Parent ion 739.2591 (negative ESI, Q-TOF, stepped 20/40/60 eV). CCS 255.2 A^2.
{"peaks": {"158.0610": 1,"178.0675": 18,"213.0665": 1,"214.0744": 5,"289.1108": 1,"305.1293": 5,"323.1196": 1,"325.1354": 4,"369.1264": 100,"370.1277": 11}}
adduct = [2M-H]-
formula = C20H19FN2O4
fragments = 325.1354 C19H18FN2O2-; 305.1293 C19H17N2O2-; 178.0675 C10H9FNO-
smiles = O=C(NC(Cc1ccccc1)C(=O)O)c1cc(N2CCCC2=O)ccc1F
